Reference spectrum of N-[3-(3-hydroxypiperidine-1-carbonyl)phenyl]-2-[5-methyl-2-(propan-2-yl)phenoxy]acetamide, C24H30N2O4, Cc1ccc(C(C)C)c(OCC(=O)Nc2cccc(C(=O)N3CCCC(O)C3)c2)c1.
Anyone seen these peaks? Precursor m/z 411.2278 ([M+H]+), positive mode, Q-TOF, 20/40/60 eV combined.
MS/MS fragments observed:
411.2289:1.00 | 393.2189:0.16 | 310.1449:0.55 | 268.0986:0.10 | 161.0970:0.44
133.1020:0.09 | 105.0669:0.36 | 104.0505:0.12
